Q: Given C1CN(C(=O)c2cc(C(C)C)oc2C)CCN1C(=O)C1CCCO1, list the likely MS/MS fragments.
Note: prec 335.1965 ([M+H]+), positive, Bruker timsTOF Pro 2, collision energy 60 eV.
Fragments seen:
71.050 32 C4H7O+
77.040 21 C6H5+
79.055 54 C6H7+
81.071 100 C6H9+
91.055 6 C7H7+
94.042 6 C6H6O+
103.056 4 C8H7+
105.071 36 C8H9+
109.065 33 C7H9O+
133.066 8 C9H9O+
151.076 100 C9H11O2+
CCS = 185.7
